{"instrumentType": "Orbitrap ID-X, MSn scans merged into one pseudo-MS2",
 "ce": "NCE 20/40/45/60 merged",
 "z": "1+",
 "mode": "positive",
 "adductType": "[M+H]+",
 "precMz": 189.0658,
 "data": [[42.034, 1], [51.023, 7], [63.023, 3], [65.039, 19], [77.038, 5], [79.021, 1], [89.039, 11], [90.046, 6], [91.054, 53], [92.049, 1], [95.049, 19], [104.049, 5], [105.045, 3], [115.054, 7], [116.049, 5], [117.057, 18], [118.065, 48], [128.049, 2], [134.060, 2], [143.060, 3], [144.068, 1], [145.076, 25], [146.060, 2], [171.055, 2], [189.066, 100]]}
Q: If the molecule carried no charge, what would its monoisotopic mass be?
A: 188.0586
Q: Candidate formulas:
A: C10H8N2O2 (-0.3 ppm), C7H12ClF3 (+3.0 ppm), C5H9ClN6 (+4.3 ppm)
Q: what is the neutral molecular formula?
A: C10H8N2O2
Q: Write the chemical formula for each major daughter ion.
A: 145.076 C9H9N2+; 143.060 C9H7N2+; 95.049 C6H7O+; 89.039 C7H5+; 77.038 C6H5+
Q: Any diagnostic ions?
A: 77.038 = phenyl
Q: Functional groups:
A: carboxylic acid; benzene ring; pyrazole
Q: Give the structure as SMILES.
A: O=C(O)c1ccc(-n2cccn2)cc1
Q: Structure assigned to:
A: 4-(1H-Pyrazol-1-yl)benzoic acid
